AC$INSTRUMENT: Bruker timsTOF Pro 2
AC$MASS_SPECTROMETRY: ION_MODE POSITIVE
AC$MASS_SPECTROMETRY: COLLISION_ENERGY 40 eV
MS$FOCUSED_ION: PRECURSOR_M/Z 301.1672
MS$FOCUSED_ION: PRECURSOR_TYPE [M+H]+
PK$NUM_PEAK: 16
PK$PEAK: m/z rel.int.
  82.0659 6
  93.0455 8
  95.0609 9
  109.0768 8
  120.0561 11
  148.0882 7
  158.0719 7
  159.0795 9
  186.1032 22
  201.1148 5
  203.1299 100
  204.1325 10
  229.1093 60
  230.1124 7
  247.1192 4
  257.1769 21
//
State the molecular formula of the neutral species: C16H20N4O2. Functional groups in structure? carbamate, pyridine, piperidine. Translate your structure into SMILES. O=C(OC1CCC1)N1CCC(c2nnc3ccccn23)CC1. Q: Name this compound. cyclobutyl 4-{[1,2,4]triazolo[4,3-a]pyridin-3-yl}piperidine-1-carboxylate.
